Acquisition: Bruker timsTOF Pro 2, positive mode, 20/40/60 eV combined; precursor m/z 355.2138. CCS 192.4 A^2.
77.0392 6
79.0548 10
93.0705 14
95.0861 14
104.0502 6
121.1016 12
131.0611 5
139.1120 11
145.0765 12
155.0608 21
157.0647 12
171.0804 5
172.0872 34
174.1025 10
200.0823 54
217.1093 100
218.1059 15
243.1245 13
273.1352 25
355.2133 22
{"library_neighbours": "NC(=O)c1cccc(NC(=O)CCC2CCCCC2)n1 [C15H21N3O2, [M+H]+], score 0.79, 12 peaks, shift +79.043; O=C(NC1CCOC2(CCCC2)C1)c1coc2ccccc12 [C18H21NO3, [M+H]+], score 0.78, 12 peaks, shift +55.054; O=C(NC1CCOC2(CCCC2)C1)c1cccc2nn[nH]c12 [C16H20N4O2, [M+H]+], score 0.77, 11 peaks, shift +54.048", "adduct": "[M+H]+", "neutral_mass": "354.2056", "candidate_formulas": "C20H26N4O2 (+2.7 ppm), C15H32FN2O4P (-5.2 ppm), C15H24F2N8 (-7.6 ppm), C14H31ClN4O4 (+8.9 ppm); 37 CHNOPSFCl formulas within 10 ppm", "formula": "C20H26N4O2", "fragments": "273.1352 C14H17N4O2+, 218.1059 C12H14N2O2+, 217.1093 C11H13N4O+, 200.0823 C11H10N3O+, 172.0872 C10H10N3+, 155.0608 C10H7N2+, 95.0861 C7H11+, 93.0705 C7H9+", "groups": "amide; aniline nitrogen; benzene ring; pyrazole", "smiles": "Cn1cc(Nc2cccc(C(=O)NC3CCOC4(CCCC4)C3)c2)cn1", "name": "3-[(1-methyl-1H-pyrazol-4-yl)amino]-N-{6-oxaspiro[4.5]decan-9-yl}benzamide"}
